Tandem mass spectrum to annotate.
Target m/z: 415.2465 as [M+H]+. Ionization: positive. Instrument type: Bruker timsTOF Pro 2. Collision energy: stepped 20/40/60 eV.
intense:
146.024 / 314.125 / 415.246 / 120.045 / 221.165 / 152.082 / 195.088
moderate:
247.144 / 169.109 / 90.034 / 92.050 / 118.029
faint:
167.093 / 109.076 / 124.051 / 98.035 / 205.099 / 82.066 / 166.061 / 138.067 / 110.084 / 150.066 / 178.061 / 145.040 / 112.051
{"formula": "C21H30N6O3", "smiles": "CCCN(CCC)C(=O)c1ccc(NC(=O)N2CCC(c3nc(=O)[nH][nH]3)CC2)cc1"}
